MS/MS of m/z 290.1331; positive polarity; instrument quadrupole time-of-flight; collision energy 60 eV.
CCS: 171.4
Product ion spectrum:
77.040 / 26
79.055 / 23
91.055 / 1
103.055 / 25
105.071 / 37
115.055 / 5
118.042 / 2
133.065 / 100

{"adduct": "[M+H]+", "neutral_mass": "289.1249", "precursor_ion": "C15H20N3OS+", "fragments": "133.065 C9H9O+; 105.071 C8H9+; 77.040 C6H5+", "diagnostic_ions": "77.040 = phenyl", "formula": "C15H19N3OS", "rdbe": "8", "groups": "aniline nitrogen; benzene ring", "smiles": "CC(C)(C)c1nnc(NCc2ccc3c(c2)CCO3)s1"}
